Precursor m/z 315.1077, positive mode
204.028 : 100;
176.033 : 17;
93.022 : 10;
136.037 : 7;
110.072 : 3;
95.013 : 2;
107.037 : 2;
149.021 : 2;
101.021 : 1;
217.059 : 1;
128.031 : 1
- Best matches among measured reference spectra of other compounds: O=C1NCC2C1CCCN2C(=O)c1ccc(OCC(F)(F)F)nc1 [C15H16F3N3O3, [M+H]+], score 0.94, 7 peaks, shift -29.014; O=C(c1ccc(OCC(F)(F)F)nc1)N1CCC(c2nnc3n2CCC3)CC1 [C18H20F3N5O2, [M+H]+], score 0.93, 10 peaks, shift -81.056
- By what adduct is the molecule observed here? [M+H]+
- Elemental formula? C13H13F3N4O2
- Peak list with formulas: 204.028 C8H5F3NO2+; 176.033 C7H5F3NO+
- Structure, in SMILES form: n1(C)cc(N(C)C(=O)c2ccc(OCC(F)(F)F)nc2)cn1
- Instrument: Bruker timsTOF Pro 2
- CE: 40 eV
- Collision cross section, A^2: 178.7
